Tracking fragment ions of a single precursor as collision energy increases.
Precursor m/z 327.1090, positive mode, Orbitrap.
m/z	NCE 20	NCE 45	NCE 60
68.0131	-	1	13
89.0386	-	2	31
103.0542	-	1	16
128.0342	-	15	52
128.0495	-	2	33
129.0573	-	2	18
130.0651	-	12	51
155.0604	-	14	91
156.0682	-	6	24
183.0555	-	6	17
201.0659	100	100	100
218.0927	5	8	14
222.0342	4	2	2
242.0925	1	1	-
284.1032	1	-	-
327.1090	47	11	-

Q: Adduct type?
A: [M+H]+
Q: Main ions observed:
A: 218.0927 C11H12N3O2+; 201.0659 C11H9N2O2+; 183.0555 C11H7N2O+; 156.0682 C10H8N2+; 155.0604 C10H7N2+; 128.0495 C9H6N+; 89.0386 C7H5+; 68.0131 C3H2NO+
Q: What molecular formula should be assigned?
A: C16H14N4O4
Q: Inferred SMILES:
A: Cc1ocnc1C(=O)NCc1cccc(-n2ccc(C(=O)O)n2)c1
